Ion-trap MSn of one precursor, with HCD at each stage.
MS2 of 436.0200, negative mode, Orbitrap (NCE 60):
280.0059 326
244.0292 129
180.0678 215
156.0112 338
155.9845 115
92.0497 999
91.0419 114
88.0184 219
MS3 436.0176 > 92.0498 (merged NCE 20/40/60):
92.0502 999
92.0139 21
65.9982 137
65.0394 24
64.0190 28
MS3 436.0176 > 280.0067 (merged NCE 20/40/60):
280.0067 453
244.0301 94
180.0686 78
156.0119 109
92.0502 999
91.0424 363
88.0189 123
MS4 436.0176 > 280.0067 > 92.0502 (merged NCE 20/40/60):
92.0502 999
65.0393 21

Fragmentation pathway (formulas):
C18H15ClN3O4S2- -(C12H9ClN2O4S2)-> C6H6N-
ADDUCT	[M-H]-
FORMULA	C18H16ClN3O4S2
SMILES	Nc1cc(Cl)c(S(=O)(=O)Nc2ccccc2)cc1S(=O)(=O)Nc1ccccc1
